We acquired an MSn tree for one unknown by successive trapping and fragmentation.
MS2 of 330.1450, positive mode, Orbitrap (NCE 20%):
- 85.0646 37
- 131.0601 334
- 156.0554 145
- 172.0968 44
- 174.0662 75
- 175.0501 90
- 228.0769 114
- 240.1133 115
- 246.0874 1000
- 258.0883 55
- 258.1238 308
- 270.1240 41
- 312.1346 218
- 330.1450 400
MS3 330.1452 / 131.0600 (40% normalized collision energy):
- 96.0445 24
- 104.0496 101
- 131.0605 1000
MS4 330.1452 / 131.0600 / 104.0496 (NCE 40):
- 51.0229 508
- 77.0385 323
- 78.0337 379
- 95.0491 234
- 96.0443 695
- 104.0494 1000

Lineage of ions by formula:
C17H20N3O4+, minus C9H13NO4 gives C8H7N2+, minus CHN gives C7H6N+
1. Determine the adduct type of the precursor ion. [M+H]+
2. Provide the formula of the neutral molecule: C17H19N3O4
3. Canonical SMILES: O=C(O)CCN(C(=O)c1nccc2cccnc12)C1CCOCC1
